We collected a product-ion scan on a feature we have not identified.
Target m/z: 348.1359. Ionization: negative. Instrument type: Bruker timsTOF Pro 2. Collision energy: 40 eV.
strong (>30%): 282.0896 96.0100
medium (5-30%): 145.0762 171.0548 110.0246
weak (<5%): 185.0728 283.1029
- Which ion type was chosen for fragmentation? [M-H]-
- Chemical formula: C20H19N3O3
- Can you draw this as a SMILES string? Cc1cc2cc(NC(=O)CN3C(=O)C4C5C=CC(C5)C4C3=O)ccc2[nH]1
